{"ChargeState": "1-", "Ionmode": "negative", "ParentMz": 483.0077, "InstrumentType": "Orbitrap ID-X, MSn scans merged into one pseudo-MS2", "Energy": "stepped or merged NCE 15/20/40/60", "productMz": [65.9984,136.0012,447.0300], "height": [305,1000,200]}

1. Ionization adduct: [M+Cl]-
2. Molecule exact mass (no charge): 448.0374
3. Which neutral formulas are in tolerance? C13H17N6O6PS2 (-1.3 ppm), C17H15F3N2O5S2 (+1.9 ppm), C18H3F3N10O2 (-2.1 ppm), C21H18FO4PS2 (+3.3 ppm), C11H9F5N6O8 (-4.2 ppm); 203 CHNOPSFCl formulas within 5 ppm
4. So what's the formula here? C17H15F3N2O5S2
5. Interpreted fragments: 447.0300 C17H14F3N2O5S2-, 136.0012 C4HF3NO-, 65.9984 C3NO-
6. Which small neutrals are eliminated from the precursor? ClH (hydrogen chloride) to 447.0300
7. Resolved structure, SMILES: COc1ccc(NS(=O)(=O)c2cc(-c3cc(C(F)(F)F)on3)sc2C)cc1OC
8. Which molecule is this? N-(3,4-dimethoxyphenyl)-2-methyl-5-[5-(trifluoromethyl)-1,2-oxazol-3-yl]thiophene-3-sulfonamide
